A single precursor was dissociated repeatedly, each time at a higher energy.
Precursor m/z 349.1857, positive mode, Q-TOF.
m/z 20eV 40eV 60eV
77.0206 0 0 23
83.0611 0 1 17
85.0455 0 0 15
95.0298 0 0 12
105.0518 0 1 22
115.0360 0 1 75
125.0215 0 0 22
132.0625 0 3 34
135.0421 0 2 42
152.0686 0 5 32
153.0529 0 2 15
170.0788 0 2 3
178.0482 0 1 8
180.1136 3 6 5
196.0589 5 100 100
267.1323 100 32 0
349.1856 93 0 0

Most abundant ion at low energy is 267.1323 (C11H18F3N2O2+); at high energy it is 196.0589 (C7H9F3NO2+).
1. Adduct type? [M+H]+
2. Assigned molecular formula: C15H23F3N4O2
3. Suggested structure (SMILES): Cc1nccn1CC(C)CNC(=O)N1CCC(O)(C(F)(F)F)CC1
